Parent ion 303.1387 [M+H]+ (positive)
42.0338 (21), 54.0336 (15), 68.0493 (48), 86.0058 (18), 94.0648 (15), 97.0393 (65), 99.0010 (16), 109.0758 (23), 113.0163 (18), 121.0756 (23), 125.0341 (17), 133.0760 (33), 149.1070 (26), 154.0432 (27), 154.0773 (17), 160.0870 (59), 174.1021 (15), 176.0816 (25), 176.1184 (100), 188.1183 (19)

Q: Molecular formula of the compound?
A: C14H18N6S
Q: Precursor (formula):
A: C14H19N6S+
Q: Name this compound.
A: 2-Cyclopropyl-6-methyl-N-[1-(5-methyl-1,3,4-thiadiazol-2-yl)azetidin-3-yl]pyrimidin-4-amine
Q: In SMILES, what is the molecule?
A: Cc1cc(NC2CN(c3nnc(C)s3)C2)nc(C2CC2)n1
Q: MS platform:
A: Orbitrap ID-X
Q: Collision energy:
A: NCE 60%
